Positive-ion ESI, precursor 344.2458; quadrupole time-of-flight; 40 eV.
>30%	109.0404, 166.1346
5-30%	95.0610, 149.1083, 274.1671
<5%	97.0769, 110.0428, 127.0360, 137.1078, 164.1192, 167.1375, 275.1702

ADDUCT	[M+H]+
FORMULA	C19H29N5O
SMILES	CCC(CC)n1nc(C)cc1C(=O)N1CCC(Cc2cnn(C)c2)C1
